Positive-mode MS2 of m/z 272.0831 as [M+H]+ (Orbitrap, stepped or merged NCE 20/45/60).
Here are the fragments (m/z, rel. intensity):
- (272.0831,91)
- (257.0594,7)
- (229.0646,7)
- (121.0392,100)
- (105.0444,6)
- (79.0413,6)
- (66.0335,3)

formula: C14H10FN3O2
groups: methoxy, benzene ring, pyridine, aryl fluoride
smiles: n1c(-c2ccncc2)noc1-c1cccc(OC)c1F
